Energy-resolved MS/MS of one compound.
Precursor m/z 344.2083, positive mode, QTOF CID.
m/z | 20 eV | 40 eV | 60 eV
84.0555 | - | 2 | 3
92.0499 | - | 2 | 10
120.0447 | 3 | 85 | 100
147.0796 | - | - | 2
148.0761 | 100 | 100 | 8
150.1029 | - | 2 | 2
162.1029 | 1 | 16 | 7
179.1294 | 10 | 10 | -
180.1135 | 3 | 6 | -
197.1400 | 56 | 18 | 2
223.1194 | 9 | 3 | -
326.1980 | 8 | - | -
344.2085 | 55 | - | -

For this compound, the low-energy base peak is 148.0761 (C9H10NO+) and the high-energy base peak is 120.0447 (C7H6NO+).
Adduct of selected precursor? [M+H]+
Give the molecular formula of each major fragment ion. 197.1400 C9H17N4O+; 179.1294 C9H15N4+; 162.1029 C9H12N3+; 148.0761 C9H10NO+; 120.0447 C7H6NO+
Which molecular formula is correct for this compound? C18H25N5O2
Report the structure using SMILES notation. Cn1cnnc1C1CC(O)C(CNC(=O)c2cc[nH]c2C2CCC2)C1
